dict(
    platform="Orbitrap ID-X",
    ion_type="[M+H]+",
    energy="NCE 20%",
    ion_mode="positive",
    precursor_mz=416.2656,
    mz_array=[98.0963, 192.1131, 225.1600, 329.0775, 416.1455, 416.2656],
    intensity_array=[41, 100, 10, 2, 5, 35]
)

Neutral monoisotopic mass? 415.2583
Determine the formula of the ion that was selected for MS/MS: C22H34N5O3+
Fragmentation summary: 225.1600 C12H21N2O2+; 192.1131 C10H14N3O+; 98.0963 C6H12N+
Give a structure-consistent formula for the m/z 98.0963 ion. C6H12N+
For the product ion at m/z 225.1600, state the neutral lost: C10H13N3O
Give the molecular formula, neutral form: C22H33N5O3
rdbe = 9
functional_groups: urea, piperidine, imidazole
Elucidated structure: CC(C)(C)c1cn2nc(OCC3CCN(C(=O)NC4CCOCC4)CC3)ccc2n1
